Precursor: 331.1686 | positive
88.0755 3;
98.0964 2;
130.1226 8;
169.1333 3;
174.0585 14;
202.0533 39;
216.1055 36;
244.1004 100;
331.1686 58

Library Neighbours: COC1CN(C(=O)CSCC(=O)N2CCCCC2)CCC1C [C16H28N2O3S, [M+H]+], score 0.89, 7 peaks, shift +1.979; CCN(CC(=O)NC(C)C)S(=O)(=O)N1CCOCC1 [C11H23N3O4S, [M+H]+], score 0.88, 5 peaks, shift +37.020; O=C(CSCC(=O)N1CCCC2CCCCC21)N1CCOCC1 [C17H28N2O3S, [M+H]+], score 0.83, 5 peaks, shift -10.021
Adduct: [M+H]+
Candidate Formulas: C15H26N2O4S (0.0 ppm), C8H21ClF2N10 (+1.8 ppm), C9H27N6O3PS (+3.1 ppm), C12H27FN2O5S (-3.5 ppm); 23 CHNOPSFCl formulas within 5 ppm
Formula: C15H26N2O4S
Smiles: COC1CN(C(=O)CSCC(=O)N2CCOCC2)CCC1C
Instrument: Orbitrap ID-X
Collision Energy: NCE 20
